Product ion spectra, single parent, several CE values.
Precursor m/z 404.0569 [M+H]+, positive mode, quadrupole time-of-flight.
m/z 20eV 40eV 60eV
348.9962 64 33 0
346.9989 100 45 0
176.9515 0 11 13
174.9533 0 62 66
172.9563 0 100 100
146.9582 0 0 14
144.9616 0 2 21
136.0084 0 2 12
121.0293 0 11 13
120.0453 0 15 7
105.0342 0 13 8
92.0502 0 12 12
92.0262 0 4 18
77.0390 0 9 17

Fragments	346.9989 C16H9Cl2N2O3+, 144.9616 C6H3Cl2+, 121.0293 C7H5O2+, 120.0453 C7H6NO+, 105.0342 C7H5O+, 92.0502 C6H6N+, 77.0390 C6H5+
Formula	C19H15Cl2N3O3
Smiles	O=C(NC1CC1)c1cccc(OCc2nnc(-c3ccc(Cl)cc3Cl)o2)c1
